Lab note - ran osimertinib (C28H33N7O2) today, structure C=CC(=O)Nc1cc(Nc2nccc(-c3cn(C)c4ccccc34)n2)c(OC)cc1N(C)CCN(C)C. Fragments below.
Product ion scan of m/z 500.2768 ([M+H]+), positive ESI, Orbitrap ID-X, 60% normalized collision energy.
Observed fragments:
44.0496 3 C2H6N+
70.0652 6 C4H8N+
72.0808 100 C4H10N+
